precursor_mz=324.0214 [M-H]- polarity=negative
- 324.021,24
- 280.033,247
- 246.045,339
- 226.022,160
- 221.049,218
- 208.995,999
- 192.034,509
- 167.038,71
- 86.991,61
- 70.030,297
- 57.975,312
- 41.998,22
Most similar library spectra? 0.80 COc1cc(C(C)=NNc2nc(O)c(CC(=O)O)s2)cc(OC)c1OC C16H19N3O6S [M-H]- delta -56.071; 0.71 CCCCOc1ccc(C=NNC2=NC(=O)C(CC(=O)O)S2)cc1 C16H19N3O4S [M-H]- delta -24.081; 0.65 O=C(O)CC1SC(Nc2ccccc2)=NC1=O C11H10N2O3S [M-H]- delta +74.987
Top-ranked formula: C13H12ClN3O3S
Compute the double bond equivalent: 9
Translate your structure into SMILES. CC(=NNC1=NC(=O)C(CC(=O)O)S1)c1ccc(Cl)cc1
Instrument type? Orbitrap ID-X
CE: NCE 30%
